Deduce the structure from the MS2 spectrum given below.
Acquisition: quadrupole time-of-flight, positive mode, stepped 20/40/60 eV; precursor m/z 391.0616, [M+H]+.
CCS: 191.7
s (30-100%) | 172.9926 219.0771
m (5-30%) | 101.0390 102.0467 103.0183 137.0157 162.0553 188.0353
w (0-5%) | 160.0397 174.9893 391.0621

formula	C19H16Cl2N2O3
groups	amide, imide, benzene ring, aryl chloride
smiles	c1(C(C)N(C)C(=O)c2ccc3c(c2)C(=O)N(C)C3=O)ccc(Cl)cc1Cl
